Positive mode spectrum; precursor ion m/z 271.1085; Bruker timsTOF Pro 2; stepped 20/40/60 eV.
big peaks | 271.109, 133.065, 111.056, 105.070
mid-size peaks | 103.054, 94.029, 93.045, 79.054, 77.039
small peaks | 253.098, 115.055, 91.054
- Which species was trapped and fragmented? [M+H]+
- What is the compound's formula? C15H14N2O3
- Can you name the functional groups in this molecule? amide; phenol; benzene ring; pyridine
- In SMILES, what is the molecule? O=C(Nc1ncccc1O)C1CCOc2ccccc21
